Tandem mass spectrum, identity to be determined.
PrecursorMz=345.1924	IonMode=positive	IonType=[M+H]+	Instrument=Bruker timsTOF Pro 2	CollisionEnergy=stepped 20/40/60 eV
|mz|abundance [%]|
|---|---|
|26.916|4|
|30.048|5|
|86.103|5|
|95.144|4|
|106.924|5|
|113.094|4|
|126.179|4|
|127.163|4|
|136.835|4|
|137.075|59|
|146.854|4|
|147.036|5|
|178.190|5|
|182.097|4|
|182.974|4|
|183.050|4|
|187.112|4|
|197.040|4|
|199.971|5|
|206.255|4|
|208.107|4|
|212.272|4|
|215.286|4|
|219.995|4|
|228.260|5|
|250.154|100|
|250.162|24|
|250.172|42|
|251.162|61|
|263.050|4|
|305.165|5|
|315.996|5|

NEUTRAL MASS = 344.1848
FORMULA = C18H24N4O3
RDBE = 9
GROUPS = amide; methoxy; pyridine; pyrrolidine; pyrazole
SMILES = COC1CC(COc2cccnc2)N(C(=O)c2c(C)nn(C)c2C)C1
